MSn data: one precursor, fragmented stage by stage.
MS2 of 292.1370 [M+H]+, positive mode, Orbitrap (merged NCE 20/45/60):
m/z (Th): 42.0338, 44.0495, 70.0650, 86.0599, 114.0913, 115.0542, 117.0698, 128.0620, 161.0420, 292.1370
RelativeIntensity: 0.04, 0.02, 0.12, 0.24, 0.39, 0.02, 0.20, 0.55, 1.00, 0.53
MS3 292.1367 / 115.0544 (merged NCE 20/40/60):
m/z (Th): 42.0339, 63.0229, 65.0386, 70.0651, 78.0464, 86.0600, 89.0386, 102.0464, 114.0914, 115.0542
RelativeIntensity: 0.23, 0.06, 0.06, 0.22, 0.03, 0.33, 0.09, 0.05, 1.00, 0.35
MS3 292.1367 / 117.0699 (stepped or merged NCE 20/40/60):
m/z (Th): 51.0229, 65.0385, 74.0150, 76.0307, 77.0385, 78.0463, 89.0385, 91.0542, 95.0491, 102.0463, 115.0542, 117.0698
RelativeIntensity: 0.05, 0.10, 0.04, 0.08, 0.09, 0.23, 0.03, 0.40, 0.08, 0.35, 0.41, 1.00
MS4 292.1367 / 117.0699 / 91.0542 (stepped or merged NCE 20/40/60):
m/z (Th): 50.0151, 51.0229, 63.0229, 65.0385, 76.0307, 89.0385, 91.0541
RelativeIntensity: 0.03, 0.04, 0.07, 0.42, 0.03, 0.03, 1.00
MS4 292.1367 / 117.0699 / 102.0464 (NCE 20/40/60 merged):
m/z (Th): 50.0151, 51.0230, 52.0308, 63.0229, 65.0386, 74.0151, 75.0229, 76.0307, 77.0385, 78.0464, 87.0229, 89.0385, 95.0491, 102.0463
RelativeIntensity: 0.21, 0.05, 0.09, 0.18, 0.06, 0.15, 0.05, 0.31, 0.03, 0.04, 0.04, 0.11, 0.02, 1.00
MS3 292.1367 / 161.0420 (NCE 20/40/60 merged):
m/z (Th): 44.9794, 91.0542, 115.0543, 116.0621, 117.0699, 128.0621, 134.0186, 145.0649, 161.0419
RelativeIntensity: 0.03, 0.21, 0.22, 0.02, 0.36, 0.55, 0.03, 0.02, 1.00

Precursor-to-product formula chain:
C16H22NO2S+, minus C6H13NO2 gives C10H9S+
Formula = C16H21NO2S
Class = 1-benzothiophenes
Smiles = OC1CN(CCCOCCc2ccc3sccc3c2)C1
Name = Edonerpic
